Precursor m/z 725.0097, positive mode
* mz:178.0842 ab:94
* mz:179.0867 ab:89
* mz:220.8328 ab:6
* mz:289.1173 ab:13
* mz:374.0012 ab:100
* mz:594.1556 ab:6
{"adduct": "[2M+Na]+", "formula": "C13H15Cl2NO4S", "groups": "carboxylic acid, amide, thiophene, aryl chloride", "smiles": "O=C(O)CCN(CC1CCCO1)C(=O)c1cc(Cl)sc1Cl", "name": "3-[1-(2,5-dichlorothiophen-3-yl)-N-[(oxolan-2-yl)methyl]formamido]propanoic acid", "instrument": "Bruker timsTOF Pro 2", "collision_energy": "60 eV", "ccs": "247.7"}
